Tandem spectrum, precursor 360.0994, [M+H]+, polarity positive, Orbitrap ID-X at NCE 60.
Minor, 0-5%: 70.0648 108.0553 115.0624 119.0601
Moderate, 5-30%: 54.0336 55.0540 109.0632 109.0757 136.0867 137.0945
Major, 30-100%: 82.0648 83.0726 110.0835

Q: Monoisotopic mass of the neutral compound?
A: 359.0915
Q: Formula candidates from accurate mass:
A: C10H19F5NO5P (+0.1 ppm), C13H10F5N7 (+0.9 ppm), C15H16F3N3O2S (+1.6 ppm), C12H24Cl2N3O3P (-3.1 ppm), C13H18F4NO4P (+3.2 ppm); 54 CHNOPSFCl formulas within 5 ppm
Q: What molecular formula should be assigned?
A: C15H16F3N3O2S
Q: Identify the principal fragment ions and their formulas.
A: 137.0945 C7H11N3+; 136.0867 C7H10N3+; 110.0835 C6H10N2+
Q: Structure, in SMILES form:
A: S(=O)(=O)(Nc1cnn2c1CCCC2)c1ccc(CC(F)(F)F)cc1
